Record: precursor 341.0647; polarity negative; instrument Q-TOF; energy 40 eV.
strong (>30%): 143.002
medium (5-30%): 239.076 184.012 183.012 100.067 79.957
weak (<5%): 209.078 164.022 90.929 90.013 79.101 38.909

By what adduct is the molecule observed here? [M-H]-
Which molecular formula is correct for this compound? C14H16ClFN4OS
SMILES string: O=C(NCC1CC(F)CN1Cc1nccs1)c1cc(Cl)c[nH]1
